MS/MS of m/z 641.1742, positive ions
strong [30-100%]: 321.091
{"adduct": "[2M+H]+", "formula": "C15H16N2O4S", "instrument": "Bruker timsTOF Pro 2", "collision_energy": "20 eV", "ccs": "250.1"}
